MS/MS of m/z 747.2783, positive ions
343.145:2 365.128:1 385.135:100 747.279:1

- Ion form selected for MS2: [2M+Na]+
- Which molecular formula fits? C19H20F2N2O3
- Give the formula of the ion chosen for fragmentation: C38H40F4N4NaO6+
- Instrument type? Bruker timsTOF Pro 2
- Which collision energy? 20/40/60 eV combined
- CCS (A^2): 276.3
